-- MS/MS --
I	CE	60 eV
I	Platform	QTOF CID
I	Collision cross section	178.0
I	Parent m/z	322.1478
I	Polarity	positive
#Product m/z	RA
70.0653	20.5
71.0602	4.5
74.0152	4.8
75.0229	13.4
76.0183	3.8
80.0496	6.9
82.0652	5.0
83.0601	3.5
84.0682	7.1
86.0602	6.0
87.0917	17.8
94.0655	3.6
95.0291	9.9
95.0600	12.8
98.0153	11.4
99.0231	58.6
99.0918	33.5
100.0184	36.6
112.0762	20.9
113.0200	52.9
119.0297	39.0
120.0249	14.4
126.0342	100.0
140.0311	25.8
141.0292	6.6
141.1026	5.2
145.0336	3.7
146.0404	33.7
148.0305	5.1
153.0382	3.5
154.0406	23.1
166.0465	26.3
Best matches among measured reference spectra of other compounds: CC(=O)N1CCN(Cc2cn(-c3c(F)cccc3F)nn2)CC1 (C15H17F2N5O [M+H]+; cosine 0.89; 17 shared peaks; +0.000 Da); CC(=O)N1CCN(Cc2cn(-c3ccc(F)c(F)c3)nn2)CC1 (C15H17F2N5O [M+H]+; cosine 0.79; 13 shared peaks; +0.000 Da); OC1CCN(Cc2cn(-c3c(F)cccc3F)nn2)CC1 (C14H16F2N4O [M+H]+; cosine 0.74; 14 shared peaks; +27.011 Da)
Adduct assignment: [M+H]+
Possible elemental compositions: C15H17F2N5O (+1.3 ppm), C14H24FNO4S (-1.5 ppm), C18H16FN5 (+4.8 ppm), C10H17F6N5 (+5.3 ppm); 33 CHNOPSFCl formulas within 10 ppm
Empirical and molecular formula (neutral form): C15H17F2N5O
Which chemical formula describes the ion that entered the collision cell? C15H18F2N5O+
Write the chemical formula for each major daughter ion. 113.0200 C6H3F2+; 112.0762 C6H10NO+; 99.0918 C5H11N2+; 87.0917 C4H11N2+; 70.0653 C4H8N+
How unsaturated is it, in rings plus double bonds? 9
Molecular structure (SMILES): CC(=O)N1CCN(Cc2cn(-c3cc(F)ccc3F)nn2)CC1
